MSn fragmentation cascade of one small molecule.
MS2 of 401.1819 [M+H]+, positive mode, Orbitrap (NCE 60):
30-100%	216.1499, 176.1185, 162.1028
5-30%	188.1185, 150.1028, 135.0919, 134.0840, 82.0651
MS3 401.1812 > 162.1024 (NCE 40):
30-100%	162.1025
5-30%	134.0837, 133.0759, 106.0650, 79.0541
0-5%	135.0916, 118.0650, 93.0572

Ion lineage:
C21H26FN4OS+ -(C12H14FNOS)-> C9H12N3+
formula: C21H25FN4OS
smiles: O=C(CSc1ccc(F)cc1)NC1CCN(c2cc3c(nn2)CCCC3)CC1
